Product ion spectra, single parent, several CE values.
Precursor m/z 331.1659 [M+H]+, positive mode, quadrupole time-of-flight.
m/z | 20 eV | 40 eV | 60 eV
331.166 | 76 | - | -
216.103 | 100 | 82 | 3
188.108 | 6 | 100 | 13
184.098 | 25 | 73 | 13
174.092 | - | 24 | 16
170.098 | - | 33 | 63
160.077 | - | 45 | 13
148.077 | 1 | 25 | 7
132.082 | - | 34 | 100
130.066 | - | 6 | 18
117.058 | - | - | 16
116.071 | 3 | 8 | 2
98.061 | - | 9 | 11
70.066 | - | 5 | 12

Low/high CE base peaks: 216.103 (C13H14NO2+) / 132.082 (C9H10N+).
1. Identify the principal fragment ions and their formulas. 216.103 C13H14NO2+; 188.108 C12H14NO+; 184.098 C9H14NO3+; 174.092 C11H12NO+; 170.098 C12H12N+; 160.077 C10H10NO+; 148.077 C9H10NO+; 132.082 C9H10N+
2. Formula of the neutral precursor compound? C18H22N2O4
3. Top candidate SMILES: O=C(O)C1CCN(C(=O)CCCN2C(=O)CCc3ccccc32)C1
